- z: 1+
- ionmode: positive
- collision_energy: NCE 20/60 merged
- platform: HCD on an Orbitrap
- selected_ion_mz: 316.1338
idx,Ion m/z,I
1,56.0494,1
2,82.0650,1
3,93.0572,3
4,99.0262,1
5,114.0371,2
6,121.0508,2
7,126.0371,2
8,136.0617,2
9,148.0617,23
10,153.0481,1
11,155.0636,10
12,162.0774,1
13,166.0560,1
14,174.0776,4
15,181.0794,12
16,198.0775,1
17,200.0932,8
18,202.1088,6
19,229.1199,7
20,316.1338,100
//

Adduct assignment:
[M+H]+
State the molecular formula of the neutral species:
C14H17N7S
Proposed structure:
CCc1nnc(C2CCN(c3ncnc4nc[nH]c34)CC2)s1
